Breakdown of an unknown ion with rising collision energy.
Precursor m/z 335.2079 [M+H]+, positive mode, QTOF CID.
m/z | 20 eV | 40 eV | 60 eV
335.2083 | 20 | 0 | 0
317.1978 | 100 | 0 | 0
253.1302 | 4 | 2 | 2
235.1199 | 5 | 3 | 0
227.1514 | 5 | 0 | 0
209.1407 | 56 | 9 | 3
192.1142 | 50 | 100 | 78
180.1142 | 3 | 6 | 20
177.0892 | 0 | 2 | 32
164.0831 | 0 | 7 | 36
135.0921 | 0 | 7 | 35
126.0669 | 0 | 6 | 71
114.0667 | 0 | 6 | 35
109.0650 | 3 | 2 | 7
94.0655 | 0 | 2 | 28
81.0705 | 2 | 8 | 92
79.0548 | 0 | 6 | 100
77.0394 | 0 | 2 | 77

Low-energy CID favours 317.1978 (C17H25N4O2+), whereas high-energy CID favours 79.0548 (C6H7+).
Major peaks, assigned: 317.1978 C17H25N4O2+, 209.1407 C10H17N4O+, 192.1142 C10H14N3O+, 180.1142 C9H14N3O+, 164.0831 C8H10N3O+, 126.0669 C5H8N3O+, 114.0667 C4H8N3O+, 94.0655 C6H8N+. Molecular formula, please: C17H26N4O3. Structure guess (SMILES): Cn1nc(C2CC(O)C(CNC(=O)C=C3CCCC3)C2)n(C)c1=O.
